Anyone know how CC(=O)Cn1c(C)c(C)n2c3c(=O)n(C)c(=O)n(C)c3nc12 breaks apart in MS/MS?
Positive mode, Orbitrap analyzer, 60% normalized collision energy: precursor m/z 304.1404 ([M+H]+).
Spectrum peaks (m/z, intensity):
161.0821 318; 162.0899 701; 175.0979 219; 189.0771 249; 219.1243 999; 232.0956 392; 246.0990 216 = C11H12N5O2+; 247.1182 230
